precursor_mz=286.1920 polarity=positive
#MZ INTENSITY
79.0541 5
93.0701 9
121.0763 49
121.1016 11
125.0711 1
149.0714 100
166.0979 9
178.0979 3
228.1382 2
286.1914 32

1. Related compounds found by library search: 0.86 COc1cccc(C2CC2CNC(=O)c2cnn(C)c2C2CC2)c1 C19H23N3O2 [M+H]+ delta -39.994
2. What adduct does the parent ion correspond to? [M+H]+
3. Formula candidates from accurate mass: C9H25ClFN7 (+1.1 ppm), C17H23N3O (+2.1 ppm), C7H21F2N9O (+3.5 ppm), C10H20FN9 (+7.6 ppm), C14H27N3OS (-9.7 ppm); 11 CHNOPSFCl formulas within 10 ppm
4. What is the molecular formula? C17H23N3O
5. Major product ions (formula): 178.0979 C9H12N3O+; 166.0979 C8H12N3O+; 149.0714 C8H9N2O+; 121.1016 C9H13+; 121.0763 C7H9N2+; 93.0701 C7H9+; 79.0541 C6H7+
6. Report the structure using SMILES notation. Cc1nccc(CCC(=O)N2CC3(CCC3)C2C2CC2)n1
7. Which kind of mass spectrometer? Bruker timsTOF Pro 2
8. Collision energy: 20 eV
9. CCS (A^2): 167.1
